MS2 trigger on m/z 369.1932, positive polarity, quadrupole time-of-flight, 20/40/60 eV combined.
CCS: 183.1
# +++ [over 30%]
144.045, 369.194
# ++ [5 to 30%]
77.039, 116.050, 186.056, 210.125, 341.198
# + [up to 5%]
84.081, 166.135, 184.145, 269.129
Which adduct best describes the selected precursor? [M+H]+. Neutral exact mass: 368.1848. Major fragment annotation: 341.198 C19H25N4O2+; 269.129 C16H17N2O2+; 210.125 C10H16N3O2+; 186.056 C11H8NO2+; 144.045 C9H6NO+; 116.050 C8H6N+; 77.039 C6H5+. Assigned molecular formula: C20H24N4O3. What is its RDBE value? 11. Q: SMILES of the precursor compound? Cc1onc(-c2ccccc2)c1C(=O)N1CCCC(N2CCNCC2=O)C1.
